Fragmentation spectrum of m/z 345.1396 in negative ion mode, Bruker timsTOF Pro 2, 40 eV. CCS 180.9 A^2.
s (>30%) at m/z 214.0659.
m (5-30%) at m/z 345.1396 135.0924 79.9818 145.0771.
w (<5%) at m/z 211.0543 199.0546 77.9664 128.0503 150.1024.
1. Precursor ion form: [M-H]-
2. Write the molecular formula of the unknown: C17H22N4O2S
3. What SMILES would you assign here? Cn1nc2c(c1S(=O)(=O)NC1Cc3ccccc3C1N)CCCC2
